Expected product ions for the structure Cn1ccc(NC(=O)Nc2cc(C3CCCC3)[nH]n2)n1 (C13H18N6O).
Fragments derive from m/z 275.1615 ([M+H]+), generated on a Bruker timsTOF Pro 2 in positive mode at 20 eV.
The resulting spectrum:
152.1192 100 C8H14N3+
275.1625 73 C13H19N6O+
98.0720 72 C4H8N3+
178.0981 9 C9H12N3O+
124.0513 8 C5H6N3O+
CCS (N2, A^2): 167.8
